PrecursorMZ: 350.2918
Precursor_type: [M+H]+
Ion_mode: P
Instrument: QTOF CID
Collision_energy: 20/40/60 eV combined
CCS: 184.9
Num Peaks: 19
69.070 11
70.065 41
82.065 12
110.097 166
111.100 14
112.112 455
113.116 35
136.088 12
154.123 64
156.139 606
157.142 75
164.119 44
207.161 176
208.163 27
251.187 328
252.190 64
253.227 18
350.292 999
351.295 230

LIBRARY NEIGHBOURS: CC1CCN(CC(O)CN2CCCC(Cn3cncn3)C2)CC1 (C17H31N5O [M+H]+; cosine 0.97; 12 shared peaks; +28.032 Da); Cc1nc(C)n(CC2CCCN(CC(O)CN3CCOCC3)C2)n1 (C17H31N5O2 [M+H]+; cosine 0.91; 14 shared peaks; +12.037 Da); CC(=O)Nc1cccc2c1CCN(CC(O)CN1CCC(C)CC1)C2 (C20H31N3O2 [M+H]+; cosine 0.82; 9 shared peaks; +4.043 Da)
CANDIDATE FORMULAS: C19H35N5O (+1.0 ppm), C16H36FN5O2 (-2.2 ppm), C17H40N3O2P (-3.7 ppm), C18H39NO5 (+4.9 ppm), C19H40FNOS (+8.8 ppm); 7 CHNOPSFCl formulas within 10 ppm
FORMULA: C19H35N5O
FRAGMENTS: 251.187 C13H23N4O+; 207.161 C11H19N4+; 164.119 C9H14N3+; 156.139 C9H18NO+; 154.123 C9H16NO+; 112.112 C7H14N+; 110.097 C7H12N+; 70.065 C4H8N+
GROUPS: alcohol, tertiary amine, piperidine
SMILES: Cc1nc(C)n(CC2CCCN(CC(O)CN3CCC(C)CC3)C2)n1
